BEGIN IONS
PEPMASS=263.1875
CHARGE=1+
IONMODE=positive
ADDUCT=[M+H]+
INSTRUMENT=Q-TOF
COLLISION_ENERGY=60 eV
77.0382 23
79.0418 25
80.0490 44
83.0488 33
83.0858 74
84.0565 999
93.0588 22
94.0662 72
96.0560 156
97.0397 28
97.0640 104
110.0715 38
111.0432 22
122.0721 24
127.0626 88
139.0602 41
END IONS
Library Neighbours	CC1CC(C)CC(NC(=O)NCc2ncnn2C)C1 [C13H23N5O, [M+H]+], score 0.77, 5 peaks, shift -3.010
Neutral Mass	262.1794
Candidate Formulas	C12H27N2O2P (-3.0 ppm), C14H22N4O (+3.3 ppm), C13H26O5 (+8.4 ppm); 8 CHNOPSFCl formulas within 10 ppm
Formula	C14H22N4O
Smiles	Cn1nncc1C(=O)N(CC1CC1)C1CCCCC1
Name	N-cyclohexyl-N-(cyclopropylmethyl)-1-methyl-1H-1,2,3-triazole-5-carboxamide
